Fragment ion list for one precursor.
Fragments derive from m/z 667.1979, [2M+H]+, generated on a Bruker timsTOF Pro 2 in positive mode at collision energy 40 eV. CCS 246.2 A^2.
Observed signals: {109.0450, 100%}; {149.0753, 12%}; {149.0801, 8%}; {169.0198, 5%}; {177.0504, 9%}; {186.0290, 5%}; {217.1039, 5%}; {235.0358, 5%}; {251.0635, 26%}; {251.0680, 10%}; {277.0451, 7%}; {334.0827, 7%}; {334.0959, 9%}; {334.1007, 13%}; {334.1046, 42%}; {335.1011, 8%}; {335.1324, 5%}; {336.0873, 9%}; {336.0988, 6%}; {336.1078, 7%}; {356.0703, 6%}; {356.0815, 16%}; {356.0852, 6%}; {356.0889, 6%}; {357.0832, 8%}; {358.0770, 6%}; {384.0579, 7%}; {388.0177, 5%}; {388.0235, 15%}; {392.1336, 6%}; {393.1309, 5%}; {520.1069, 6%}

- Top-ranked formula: C16H16FN3O2S
- Resolved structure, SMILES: C1(N(Cc2ccc(F)cc2)C(=O)c2csc(NC(C)=O)n2)CC1
- Compound: N-cyclopropyl-2-acetamido-N-[(4-fluorophenyl)methyl]-1,3-thiazole-4-carboxamide
